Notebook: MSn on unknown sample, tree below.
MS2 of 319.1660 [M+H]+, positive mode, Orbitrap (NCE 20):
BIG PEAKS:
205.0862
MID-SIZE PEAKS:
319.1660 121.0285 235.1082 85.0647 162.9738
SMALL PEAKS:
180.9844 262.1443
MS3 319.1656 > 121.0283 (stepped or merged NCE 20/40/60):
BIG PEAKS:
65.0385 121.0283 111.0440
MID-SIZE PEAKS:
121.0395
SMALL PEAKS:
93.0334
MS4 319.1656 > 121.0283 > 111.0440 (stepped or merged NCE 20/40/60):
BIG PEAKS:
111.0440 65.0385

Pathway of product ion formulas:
C17H23N2O4+ -(C10H18N2O2)-> C7H5O2+
{"formula": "C17H22N2O4", "smiles": "CN1CCN(C(=O)c2cccc(OCC3CCCO3)c2)CC1=O"}
